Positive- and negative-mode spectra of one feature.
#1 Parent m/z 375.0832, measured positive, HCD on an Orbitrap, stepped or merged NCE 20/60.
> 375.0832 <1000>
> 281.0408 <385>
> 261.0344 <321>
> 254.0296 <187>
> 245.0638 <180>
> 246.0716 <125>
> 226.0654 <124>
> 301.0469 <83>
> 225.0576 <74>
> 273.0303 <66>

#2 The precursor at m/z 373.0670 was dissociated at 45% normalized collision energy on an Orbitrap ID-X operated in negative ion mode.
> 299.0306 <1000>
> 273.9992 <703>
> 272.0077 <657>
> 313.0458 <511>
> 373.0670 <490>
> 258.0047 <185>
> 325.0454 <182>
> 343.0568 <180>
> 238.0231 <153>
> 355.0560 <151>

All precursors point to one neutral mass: 374.0759 from 375.0832 as [M+H]+, 374.0743 from 373.0670 as [M-H]-.
{"formula": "C15H14ClF3N4O2", "fragments": "from the [M-H]- precursor, 343.0568 C14H11ClF3N4O-, 325.0454 C14H9ClF3N4-, 313.0458 C13H9ClF3N4-, 299.0306 C12H7ClF3N4-, 258.0047 C10H4ClF3N3-", "smiles": "Cc1[nH]c2c(N3CCOC(CO)C3)c(C#N)c(C(F)(F)F)nc2c1Cl"}
